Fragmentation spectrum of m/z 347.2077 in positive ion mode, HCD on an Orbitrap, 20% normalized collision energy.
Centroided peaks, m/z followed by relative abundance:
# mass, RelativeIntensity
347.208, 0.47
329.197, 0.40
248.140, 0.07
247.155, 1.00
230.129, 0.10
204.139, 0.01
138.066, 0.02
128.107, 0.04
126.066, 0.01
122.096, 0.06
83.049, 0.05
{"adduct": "[M+H]+", "neutral_mass": "346.2005", "formula": "C18H26N4O3", "precursor_ion": "C18H27N4O3+", "fragments": "329.197 C18H25N4O2+, 248.140 C13H18N3O2+, 247.155 C13H19N4O+, 230.129 C13H16N3O+, 128.107 C7H14NO+, 122.096 C8H12N+, 83.049 C5H7O+", "smiles": "COc1ccnc(NCC23CC(NC(=O)C4CC4C)(C2)C(C)(C)O3)n1"}
